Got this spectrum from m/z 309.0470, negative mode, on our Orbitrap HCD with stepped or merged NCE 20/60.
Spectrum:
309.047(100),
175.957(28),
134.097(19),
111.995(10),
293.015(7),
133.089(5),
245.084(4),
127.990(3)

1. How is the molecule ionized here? [M-H]-
2. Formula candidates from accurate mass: C14H15ClN2O2S (0.0 ppm), C9H12F2N4O4S (-1.5 ppm), C10H14O11 (+2.1 ppm), C7H6F4N8O2 (-2.3 ppm); 43 CHNOPSFCl formulas within 5 ppm
3. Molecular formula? C14H15ClN2O2S
4. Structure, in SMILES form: CC(C)c1ccc(NS(=O)(=O)c2ccc(Cl)nc2)cc1
